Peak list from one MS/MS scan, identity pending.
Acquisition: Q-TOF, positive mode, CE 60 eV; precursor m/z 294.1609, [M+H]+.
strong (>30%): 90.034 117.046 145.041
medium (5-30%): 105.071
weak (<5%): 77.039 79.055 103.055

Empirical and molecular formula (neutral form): C18H19N3O. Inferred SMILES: Cc1ccccc1CC(C)NC(=O)c1cccc2cn[nH]c12.
